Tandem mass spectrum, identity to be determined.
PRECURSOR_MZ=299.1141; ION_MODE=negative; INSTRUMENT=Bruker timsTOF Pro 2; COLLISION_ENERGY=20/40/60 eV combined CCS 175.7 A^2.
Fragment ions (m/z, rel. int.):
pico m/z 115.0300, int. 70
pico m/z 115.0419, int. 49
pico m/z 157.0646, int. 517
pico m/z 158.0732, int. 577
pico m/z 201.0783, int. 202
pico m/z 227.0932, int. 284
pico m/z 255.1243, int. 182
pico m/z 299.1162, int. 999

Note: [M-H]- assumed; M = 299.1141 + 1.0073 = 300.1214 Da.
Mass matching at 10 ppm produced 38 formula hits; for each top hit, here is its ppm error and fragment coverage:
C9H17N8O2P +0.6 ppm, 100%
C15H16N4O3 -2.9 ppm, 100%
C8H21N4O6P +5.0 ppm, 96%
C13H21N2O4P -8.4 ppm, 100%
Coverage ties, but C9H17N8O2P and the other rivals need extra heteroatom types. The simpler C15H16N4O3 is right (-2.9 ppm; RDBE 10).
Taking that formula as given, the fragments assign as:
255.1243 C14H15N4O-, loss of carbon dioxide (CO2)
227.0932 C12H11N4O-, loss of C3H4O2
201.0783 C10H9N4O-, loss of C5H6O2
158.0732 C9H8N3-, loss of C6H7NO3
157.0646 C11H9O-, loss of C4H6N4O2
Everything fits Cc1nnc(-c2ccc(C(=O)NC3CC(C(=O)O)C3)cc2)[nH]1, a C15H16N4O3 molecule.
